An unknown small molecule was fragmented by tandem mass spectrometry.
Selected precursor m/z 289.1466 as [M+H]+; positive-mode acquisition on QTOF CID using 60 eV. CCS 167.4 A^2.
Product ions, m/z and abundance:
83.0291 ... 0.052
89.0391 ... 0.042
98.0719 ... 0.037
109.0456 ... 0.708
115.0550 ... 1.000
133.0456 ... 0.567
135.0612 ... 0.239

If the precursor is [M+H]+, then M = 289.1466 - 1.0073 = 288.1393 Da.
Mass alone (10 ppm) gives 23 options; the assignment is C15H17FN4O, error +2.4 ppm, RDBE 9.
Peak-by-peak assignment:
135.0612 C9H8F+, loss of C6H10N4O
133.0456 C9H6F+, loss of C6H12N4O
109.0456 C7H6F+, loss of C8H12N4O; fluorobenzyl
98.0719 C4H8N3+, loss of C11H10FNO
89.0391 C7H5+, loss of C8H13FN4O
Our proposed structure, Cc1nnc(CNC(=O)C2(c3ccccc3F)CC2)n1C, matches the formula C15H17FN4O.
